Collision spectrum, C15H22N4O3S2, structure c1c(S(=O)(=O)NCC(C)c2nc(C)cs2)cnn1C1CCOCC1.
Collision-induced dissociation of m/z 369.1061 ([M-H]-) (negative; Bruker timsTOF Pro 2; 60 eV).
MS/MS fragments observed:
above 30% of base peak: m/z 111.0152 [C5H5NS-] 126.0387 [C6H8NS-]
5-30%: m/z 151.0874 [C8H11N2O-] 124.0212 [C6H6NS-] 77.9646 [NO2S-] 96.9986 110.0048 124.0248
below 5%: m/z 93.0473 [C5H5N2-] 93.0435 97.0026 117.9832
Ion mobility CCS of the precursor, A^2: 192.9
